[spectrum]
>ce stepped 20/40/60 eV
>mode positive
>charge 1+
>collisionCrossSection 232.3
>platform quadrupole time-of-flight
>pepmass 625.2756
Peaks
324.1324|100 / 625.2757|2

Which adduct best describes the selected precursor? [2M+Na]+
From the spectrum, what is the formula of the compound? C16H19N3O3
